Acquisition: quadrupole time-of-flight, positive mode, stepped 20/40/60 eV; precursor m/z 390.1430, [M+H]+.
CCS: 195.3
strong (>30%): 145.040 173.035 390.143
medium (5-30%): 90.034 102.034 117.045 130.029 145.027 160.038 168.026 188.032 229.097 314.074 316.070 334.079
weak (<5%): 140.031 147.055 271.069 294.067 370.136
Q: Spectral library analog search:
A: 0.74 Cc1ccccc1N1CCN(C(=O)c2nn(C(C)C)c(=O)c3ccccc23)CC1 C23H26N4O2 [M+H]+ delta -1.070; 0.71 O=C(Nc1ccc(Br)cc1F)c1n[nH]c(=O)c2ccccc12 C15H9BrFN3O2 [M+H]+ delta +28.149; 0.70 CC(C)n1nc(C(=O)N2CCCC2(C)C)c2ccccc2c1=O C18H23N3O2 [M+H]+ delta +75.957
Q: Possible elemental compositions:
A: C20H18F3N3O2 (+1.6 ppm), C17H20ClN7O2 (-2.5 ppm), C13H28ClN3O6S (-7.7 ppm), C12H19F4N5O5 (+9.0 ppm); 117 CHNOPSFCl formulas within 10 ppm
Q: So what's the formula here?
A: C20H18F3N3O2
Q: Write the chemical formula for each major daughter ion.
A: 314.074 C16H10F2N3O2+, 173.035 C9H5N2O2+, 160.038 C7H5F3N+, 130.029 C8H4NO+, 90.034 C6H4N+
Q: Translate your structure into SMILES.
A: CCCCn1nc(C(=O)Nc2cccc(C(F)(F)F)c2)c2ccccc2c1=O
